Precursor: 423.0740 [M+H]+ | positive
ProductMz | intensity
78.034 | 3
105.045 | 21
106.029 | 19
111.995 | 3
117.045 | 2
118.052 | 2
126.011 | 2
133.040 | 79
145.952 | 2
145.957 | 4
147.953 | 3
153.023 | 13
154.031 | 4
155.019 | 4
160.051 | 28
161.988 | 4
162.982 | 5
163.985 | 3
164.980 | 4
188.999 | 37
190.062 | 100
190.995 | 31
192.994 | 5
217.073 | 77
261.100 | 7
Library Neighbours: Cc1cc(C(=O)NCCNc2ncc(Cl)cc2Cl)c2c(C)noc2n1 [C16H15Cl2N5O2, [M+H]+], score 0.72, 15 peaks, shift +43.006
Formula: C17H16Cl2N6O3
Groups: amide, pyridine, pyrimidine, aryl chloride
Smiles: Cn1c(=O)c2ccc(C(=O)NCCNc3ncc(Cl)cc3Cl)nc2n(C)c1=O
Instrument: Bruker timsTOF Pro 2
Collision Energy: 60 eV
Ccs: 202.0
